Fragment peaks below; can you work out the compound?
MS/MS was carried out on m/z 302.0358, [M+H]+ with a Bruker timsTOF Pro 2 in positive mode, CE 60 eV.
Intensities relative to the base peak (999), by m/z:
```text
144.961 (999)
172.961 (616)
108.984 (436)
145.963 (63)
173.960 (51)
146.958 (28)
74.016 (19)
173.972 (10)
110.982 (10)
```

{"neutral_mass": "301.0272", "precursor_ion": "C13H14Cl2NO3+", "fragments": "144.961 C6H3Cl2+, 108.984 C6H2Cl+", "formula": "C13H13Cl2NO3", "rdbe": "7", "groups": "carboxylic acid; amide; benzene ring; piperidine; aryl chloride", "smiles": "O=C(O)C1CCCN(C(=O)c2c(Cl)cccc2Cl)C1"}
